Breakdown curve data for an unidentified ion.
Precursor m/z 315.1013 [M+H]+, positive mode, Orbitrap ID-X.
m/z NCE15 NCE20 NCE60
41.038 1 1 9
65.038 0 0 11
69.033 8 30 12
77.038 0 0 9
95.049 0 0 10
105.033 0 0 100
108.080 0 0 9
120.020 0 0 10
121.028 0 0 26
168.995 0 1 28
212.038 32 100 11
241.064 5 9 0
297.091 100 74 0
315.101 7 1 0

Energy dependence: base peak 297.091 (C13H17N2O4S+) at low CE -> 105.033 (C7H5O+) at high CE.
fragments	297.091 C13H17N2O4S+, 212.038 C9H10NO3S+, 168.995 C7H5O3S+, 105.033 C7H5O+, 69.033 C4H5O+
formula	C13H18N2O5S
smiles	CC(CNC(=O)c1cccc(S(=O)(=O)N(C)C)c1)C(=O)O
